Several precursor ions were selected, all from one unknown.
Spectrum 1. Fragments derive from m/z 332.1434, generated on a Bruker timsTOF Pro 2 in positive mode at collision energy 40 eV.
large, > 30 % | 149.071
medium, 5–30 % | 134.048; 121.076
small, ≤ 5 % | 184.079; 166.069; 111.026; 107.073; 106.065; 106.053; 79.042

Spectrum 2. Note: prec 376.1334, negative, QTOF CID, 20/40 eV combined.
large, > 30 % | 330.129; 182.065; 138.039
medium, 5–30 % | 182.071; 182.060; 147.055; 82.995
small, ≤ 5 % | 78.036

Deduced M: 331.1361 from 332.1434 as [M+H]+; 331.1352 from 376.1334 as [M+HCOO]-.
Elemental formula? C17H21N3O2S. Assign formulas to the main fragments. from the [M+HCOO]- precursor, 330.129 C17H20N3O2S-, 182.065 C9H12NOS-, 147.055 C8H7N2O-, 138.039 C7H8NS-, 82.995 C4H3S-. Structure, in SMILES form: c1cscc1C1CN(C(=O)NC(C)c2ccncc2)CC(C)O1.
